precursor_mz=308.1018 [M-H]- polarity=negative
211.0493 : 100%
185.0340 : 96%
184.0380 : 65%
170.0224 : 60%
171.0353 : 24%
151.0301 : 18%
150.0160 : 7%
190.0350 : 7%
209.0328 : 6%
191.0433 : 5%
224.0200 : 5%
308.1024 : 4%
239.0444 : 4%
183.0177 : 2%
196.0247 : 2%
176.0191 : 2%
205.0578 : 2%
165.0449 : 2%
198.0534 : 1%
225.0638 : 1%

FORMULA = C15H14F3N3O
NAME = 4-[(1-cyclopropyl-2-oxopyrrolidin-3-yl)amino]-2-(trifluoromethyl)benzonitrile
SMILES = N#Cc1ccc(NC2CCN(C3CC3)C2=O)cc1C(F)(F)F
INSTRUMENT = Bruker timsTOF Pro 2
COLLISION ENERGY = 40 eV
CCS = 170.2
